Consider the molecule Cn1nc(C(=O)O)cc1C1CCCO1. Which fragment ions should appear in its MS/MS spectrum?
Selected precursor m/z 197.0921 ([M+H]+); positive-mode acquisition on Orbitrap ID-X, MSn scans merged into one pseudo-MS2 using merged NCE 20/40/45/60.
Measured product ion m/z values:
197.092[100] C9H13N2O3+,109.040[83] C5H5N2O+,179.082[28] C9H11N2O2+,54.034[24],127.050[24] C5H7N2O2+,71.049[11] C4H7O+,52.018[4]
